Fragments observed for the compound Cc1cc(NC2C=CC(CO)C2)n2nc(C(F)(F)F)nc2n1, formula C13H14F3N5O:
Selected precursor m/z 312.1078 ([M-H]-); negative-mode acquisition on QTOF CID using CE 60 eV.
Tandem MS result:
MINOR, 0-5%:
103.011 / 106.040 / 150.015 / 186.029 / 188.033 / 214.034
MODERATE, 5-30%:
161.008 / 175.023 / 200.019 / 216.051
MAJOR, 30-100%:
119.036 / 151.024
CCS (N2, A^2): 168.2
